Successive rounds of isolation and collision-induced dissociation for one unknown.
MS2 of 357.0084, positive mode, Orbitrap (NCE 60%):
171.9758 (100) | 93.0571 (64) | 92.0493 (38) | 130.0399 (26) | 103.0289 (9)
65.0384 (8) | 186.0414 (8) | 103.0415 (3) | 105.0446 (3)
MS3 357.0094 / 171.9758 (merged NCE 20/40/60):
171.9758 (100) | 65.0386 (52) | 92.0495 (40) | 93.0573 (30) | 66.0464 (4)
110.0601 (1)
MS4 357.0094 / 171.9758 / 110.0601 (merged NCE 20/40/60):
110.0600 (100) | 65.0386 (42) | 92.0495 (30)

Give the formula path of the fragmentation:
C14H10BrN6O+, minus C8H3N5O gives C6H7BrN+
adduct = [M+H]+
formula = C14H9BrN6O
class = N-phenylureas
smiles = N#Cc1ccc(NC(=O)Nc2ccccc2Br)c2n[nH]nc12
